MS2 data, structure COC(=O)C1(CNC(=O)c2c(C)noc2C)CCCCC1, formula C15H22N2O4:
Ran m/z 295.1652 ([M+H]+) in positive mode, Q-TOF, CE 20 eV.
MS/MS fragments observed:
{"peaks": [[235.1449, 1000, "C13H19N2O2+"], [263.1395, 435, "C14H19N2O3+"], [124.0399, 183, "C6H6NO2+"], [141.0665, 50, "C6H9N2O2+"], [153.0665, 30, "C7H9N2O2+"]]}
Collision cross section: 168.4
